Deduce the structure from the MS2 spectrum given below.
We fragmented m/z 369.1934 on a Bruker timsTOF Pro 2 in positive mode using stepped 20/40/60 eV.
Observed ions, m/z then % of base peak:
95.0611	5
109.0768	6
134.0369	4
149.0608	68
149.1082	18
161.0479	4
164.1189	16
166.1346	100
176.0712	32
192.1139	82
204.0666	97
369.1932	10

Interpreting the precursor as [M+H]+ gives M = 369.1934 - 1.0073, i.e. 368.1861 Da.
Within 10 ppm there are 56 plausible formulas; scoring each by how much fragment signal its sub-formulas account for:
C17H25FN4O4 +0.4 ppm, 100%
C20H24N4O3 +3.5 ppm, 100%
C17H28N4O3S -5.7 ppm, 100%
Result: C20H24N4O3 (+3.5 ppm, RDBE 11). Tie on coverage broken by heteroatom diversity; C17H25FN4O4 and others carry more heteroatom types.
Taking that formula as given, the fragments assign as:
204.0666 C11H10NO3+, loss of C9H15N3
192.1139 C10H14N3O+, loss of C10H11NO2
176.0712 C10H10NO2+, loss of C10H15N3O
166.1346 C9H16N3+, loss of C11H9NO3
164.1189 C9H14N3+, loss of C11H11NO3
149.1082 C9H13N2+, loss of C11H12N2O3
109.0768 C6H9N2+, loss of C14H16N2O3
95.0611 C5H7N2+, loss of C15H18N2O3
Match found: C20H24N4O3 / COc1cc2cc(C(=O)N3CCC(c4cc(C)n[nH]4)CC3)[nH]c2cc1OC
